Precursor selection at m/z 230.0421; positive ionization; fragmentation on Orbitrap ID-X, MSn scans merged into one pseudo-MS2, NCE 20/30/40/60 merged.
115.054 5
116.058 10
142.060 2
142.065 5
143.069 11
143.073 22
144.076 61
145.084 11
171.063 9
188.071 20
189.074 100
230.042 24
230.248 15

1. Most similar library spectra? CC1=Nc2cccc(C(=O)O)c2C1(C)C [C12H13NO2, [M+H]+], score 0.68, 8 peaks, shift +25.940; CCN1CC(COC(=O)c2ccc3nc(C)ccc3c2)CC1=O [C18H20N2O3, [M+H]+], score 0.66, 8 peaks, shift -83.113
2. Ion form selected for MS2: [M+Na]+
3. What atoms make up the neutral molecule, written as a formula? C10H9NO4
4. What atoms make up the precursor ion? C10H9NNaO4+
5. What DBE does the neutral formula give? 7
6. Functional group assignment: carboxylic acid, furan
7. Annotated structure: Cc1cc(-c2oc(C)cc2C(=O)O)no1
